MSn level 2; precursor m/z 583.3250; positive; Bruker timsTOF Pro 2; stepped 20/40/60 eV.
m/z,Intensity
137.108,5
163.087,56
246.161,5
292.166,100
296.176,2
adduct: [2M+H]+
formula: C15H21N3O3
fragments: 292.166 C15H22N3O3+, 246.161 C14H20N3O+, 163.087 C9H11N2O+
smiles: c1nn2c(c1C(=O)NC(CC1CC1)C(=O)O)CC(C)CC2
